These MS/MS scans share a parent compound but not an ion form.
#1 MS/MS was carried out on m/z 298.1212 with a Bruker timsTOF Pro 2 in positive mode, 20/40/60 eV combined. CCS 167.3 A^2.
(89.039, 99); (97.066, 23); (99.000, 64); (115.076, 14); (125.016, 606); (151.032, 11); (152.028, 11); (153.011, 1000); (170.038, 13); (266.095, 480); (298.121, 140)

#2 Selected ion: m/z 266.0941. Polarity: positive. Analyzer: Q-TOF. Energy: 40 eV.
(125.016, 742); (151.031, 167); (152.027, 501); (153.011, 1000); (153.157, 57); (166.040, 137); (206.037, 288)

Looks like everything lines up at 297.1139 from 298.1212 as [M+H]+; 297.1130 from 266.0941 as [M+H-CH3OH]+ neutral.
Q: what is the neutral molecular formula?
C15H20ClNO3
Formula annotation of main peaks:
from the [M+H-CH3OH]+ precursor, 206.037 C11H9ClNO+; 153.011 C8H6ClO+; 152.027 C8H7ClN+; 125.016 C7H6Cl+
Candidate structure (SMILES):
COCC(NC(=O)c1ccc(Cl)cc1C)C1CCCO1
